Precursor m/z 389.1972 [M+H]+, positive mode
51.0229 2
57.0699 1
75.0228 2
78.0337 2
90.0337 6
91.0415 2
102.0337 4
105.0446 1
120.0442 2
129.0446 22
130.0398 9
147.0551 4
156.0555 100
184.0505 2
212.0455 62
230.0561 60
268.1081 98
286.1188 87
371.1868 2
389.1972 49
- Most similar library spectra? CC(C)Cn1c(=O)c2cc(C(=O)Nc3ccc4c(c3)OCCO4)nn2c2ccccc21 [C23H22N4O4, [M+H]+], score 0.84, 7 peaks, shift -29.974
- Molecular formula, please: C23H24N4O2
- What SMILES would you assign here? CCN(C(=O)c1cc2c(=O)n(CC(C)C)c3ccccc3n2n1)c1ccccc1
- Compound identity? N-ETHYL-5-(2-METHYLPROPYL)-4-OXO-N-PHENYL-4H,5H-PYRAZOLO[1,5-A]QUINOXALINE-2-CARBOXAMIDE
- Instrument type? Orbitrap ID-X, MSn scans merged into one pseudo-MS2
- CE: NCE 20/30/40/60 merged
